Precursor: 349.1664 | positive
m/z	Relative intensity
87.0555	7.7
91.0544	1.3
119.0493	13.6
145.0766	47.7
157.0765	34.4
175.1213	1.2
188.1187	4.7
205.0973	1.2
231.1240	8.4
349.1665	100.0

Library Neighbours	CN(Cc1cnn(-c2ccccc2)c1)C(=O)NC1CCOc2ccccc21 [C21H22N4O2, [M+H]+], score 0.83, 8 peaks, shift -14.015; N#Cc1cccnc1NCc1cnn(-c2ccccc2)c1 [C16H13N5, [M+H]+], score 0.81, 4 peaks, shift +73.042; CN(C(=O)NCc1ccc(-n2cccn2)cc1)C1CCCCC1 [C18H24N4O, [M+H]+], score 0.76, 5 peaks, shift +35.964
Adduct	[M+H]+
Neutral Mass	348.1586
Formula	C20H20N4O2
Precursor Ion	C20H21N4O2+
Smiles	CN(Cc1cnn(-c2ccccc2)c1)C(=O)NC1COc2ccccc21
Instrument	Bruker timsTOF Pro 2
Collision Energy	20 eV
Ccs	190.9
